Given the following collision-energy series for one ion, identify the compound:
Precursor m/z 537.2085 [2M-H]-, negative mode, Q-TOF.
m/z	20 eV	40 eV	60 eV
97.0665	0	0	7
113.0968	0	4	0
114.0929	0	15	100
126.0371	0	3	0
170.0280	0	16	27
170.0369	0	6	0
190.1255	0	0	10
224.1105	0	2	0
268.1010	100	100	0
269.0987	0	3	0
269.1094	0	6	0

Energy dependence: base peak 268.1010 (C13H18NO3S-) at low CE -> 114.0929 (C6H12NO-) at high CE.
1. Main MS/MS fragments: 268.1010 C13H18NO3S-, 170.0280 C7H8NO2S-, 114.0929 C6H12NO-
2. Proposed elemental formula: C13H19NO3S
3. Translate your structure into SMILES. CC(C)(C)CC(=O)NC(CC(=O)O)c1cccs1
